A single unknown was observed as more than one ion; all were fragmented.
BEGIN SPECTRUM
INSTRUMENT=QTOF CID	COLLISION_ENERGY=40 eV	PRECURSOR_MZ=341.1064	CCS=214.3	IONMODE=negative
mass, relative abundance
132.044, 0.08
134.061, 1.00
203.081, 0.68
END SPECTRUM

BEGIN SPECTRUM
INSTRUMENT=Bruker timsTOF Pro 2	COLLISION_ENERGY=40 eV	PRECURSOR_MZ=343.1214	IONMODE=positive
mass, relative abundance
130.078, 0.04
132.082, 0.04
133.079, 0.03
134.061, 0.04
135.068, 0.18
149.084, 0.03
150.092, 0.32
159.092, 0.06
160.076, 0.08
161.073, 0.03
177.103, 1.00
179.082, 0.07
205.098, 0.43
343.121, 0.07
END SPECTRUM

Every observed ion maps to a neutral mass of 342.1137 from 341.1064 as [M-H]-, 342.1141 from 343.1214 as [M+H]+.
Question: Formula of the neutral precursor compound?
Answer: C19H19ClN2O2
Question: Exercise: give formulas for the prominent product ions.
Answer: from the [M-H]- precursor, 203.081 C11H11N2O2-; 134.061 C8H8NO-; 132.044 C8H6NO-
Question: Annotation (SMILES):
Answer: O=C(NC1CC(c2ccc(Cl)cc2)C1)c1cc(C2CC2)[nH]c(=O)c1
Question: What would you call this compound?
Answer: 6-cyclopropyl-2-oxo-N-[(1r,3r)-3-(4-chlorophenyl)cyclobutyl]-1,2-dihydropyridine-4-carboxamide
